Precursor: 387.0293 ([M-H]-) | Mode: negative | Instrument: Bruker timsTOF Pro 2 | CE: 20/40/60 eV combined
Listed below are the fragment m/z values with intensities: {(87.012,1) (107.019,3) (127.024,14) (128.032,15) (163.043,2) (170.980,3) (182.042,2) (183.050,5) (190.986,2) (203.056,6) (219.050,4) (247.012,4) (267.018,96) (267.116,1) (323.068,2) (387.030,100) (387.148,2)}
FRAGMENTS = 128.032 C6H4F2N-
FORMULA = C15H14F2N2O4S2
NAME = N1-cyclopropyl-N4-(2,6-difluorophenyl)benzene-1,4-disulfonamide
SMILES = O=S(=O)(Nc1c(F)cccc1F)c1ccc(S(=O)(=O)NC2CC2)cc1
